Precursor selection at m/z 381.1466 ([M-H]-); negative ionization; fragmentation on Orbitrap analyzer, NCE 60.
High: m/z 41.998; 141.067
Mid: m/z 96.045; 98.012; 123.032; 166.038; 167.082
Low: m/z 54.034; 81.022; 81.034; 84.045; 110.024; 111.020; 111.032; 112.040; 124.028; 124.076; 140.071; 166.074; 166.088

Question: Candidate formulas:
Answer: C18H23FN2O6 (-0.4 ppm), C14H22N8O3S (+0.8 ppm), C12H24F2N8S2 (+1.4 ppm), C11H20F6N6O2 (-3.4 ppm), C16H28ClF5S (+4.8 ppm); 54 CHNOPSFCl formulas within 5 ppm
Question: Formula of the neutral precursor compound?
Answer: C18H23FN2O6
Question: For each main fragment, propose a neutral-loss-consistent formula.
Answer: 167.082 C8H11N2O2-, 141.067 C6H9N2O2-, 41.998 CNO-
Question: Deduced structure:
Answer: O=C(NC(CC(=O)O)C(=O)CF)C(NC(=O)OCc1ccccc1)C(C)C
